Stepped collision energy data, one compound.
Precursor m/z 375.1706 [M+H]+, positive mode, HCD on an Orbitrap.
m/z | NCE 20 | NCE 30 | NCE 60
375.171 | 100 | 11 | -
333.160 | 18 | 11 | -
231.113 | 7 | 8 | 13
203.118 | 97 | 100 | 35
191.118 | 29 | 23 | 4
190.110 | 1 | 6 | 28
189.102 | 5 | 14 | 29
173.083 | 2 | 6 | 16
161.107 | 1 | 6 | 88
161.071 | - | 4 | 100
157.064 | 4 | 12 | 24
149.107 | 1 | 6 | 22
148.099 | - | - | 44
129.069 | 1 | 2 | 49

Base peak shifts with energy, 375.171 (C23H23N2O3+) first, then 161.071 (C9H9N2O+) at the top of the ramp.
Which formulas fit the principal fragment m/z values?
333.160 C21H21N2O2+; 231.113 C13H15N2O2+; 203.118 C12H15N2O+; 191.118 C11H15N2O+; 190.110 C11H14N2O+; 189.102 C11H13N2O+; 173.083 C11H11NO+; 161.107 C10H13N2+
Suggest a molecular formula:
C23H22N2O3
SMILES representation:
CC(=O)N1CCCc2ccc(NC(=O)COc3ccc4ccccc4c3)cc21
